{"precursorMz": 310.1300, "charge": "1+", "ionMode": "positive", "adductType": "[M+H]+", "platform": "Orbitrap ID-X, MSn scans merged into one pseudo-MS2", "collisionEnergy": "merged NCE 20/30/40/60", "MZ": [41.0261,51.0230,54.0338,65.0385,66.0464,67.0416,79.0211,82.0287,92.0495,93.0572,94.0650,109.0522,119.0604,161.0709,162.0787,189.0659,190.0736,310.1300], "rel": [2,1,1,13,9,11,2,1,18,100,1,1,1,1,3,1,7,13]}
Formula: C16H15N5O2
Fragments: 93.0572 C6H7N+, 92.0495 C6H6N+, 65.0385 C5H5+
Smiles: Cn1nncc1C(=O)Nc1ccc(OCc2ccncc2)cc1
